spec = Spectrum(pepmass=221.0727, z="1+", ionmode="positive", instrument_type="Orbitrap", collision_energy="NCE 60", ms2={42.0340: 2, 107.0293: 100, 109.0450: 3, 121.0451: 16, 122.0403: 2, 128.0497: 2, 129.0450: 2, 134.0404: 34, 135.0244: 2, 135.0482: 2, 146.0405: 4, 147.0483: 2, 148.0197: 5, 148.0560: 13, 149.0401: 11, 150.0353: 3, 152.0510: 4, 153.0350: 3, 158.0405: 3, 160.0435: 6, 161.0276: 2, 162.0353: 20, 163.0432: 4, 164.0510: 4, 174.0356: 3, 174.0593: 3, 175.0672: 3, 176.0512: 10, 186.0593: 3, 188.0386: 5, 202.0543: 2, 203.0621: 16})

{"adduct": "[M+H]+", "neutral_mass": "220.0648", "precursor_ion": "C11H10FN2O2+", "fragments": "203.0621 C11H8FN2O+; 160.0435 C9H5FN2+; 107.0293 C7H4F+", "neutral_losses": "H2O (water) to 203.0621", "diagnostic_ions": "109.0450 = fluorobenzyl", "formula": "C11H9FN2O2", "rdbe": "8", "groups": "carboxylic acid; benzene ring; imidazole; aryl fluoride", "smiles": "Cn1cncc1-c1cc(F)ccc1C(=O)O"}
